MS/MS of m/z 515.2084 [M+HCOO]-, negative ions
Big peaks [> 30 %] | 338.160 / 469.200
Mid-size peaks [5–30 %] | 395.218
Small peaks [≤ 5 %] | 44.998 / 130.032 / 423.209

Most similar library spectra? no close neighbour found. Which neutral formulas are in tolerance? C23H30N6O3S (+0.4 ppm), C19H38N2O7S2 (-3.9 ppm), C16H32F5N4O4P (+4.4 ppm); 111 CHNOPSFCl formulas within 5 ppm. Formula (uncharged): C23H30N6O3S. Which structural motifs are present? amide, thioether, benzene ring, pyrimidine. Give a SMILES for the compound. CCCn1c(=O)c2ccc(C(=O)NC3CCCC3)cc2n2c(SCC(=O)NC(C)C)nnc12. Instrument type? Orbitrap ID-X. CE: NCE 15.
